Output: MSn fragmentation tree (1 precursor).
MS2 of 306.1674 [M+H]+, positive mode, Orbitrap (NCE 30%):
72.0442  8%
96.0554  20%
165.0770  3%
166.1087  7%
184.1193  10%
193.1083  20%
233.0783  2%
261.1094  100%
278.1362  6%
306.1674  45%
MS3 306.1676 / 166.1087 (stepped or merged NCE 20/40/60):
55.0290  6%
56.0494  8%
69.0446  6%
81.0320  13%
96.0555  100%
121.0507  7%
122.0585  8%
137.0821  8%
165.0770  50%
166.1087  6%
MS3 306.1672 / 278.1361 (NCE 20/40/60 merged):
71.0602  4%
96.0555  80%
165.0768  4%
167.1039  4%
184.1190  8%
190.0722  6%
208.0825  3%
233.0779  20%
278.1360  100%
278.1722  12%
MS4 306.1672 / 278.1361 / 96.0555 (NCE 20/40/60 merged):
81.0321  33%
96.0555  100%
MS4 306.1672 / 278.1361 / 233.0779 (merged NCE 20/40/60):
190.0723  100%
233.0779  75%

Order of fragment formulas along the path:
C13H20N7O2+, minus C6H8N2O2 gives C7H12N5+
C13H20N7O2+, minus C2H4 gives C11H16N7O2+, minus C2H7N gives C9H9N6O2+
1. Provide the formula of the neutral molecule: C13H19N7O2
2. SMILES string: CCOc1ccc(Oc2nc(N(C)C)nc(N(C)C)n2)nn1
